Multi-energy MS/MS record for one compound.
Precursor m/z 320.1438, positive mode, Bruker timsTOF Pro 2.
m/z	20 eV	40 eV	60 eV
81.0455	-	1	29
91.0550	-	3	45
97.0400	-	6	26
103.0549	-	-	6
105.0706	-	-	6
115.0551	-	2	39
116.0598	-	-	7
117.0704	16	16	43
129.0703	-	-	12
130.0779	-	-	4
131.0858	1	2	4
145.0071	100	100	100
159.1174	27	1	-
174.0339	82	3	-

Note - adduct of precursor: [M+H]+
Exercise: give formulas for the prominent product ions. 159.1174 C12H15+, 145.0071 C4H5N2O2S+, 129.0703 C10H9+, 117.0704 C9H9+, 115.0551 C9H7+, 91.0550 C7H7+, 81.0455 C4H5N2+
Determine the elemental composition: C16H21N3O2S
Top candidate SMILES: C1(C)(C)C(c2ccccc2)CCN1S(=O)(=O)c1cnn(C)c1
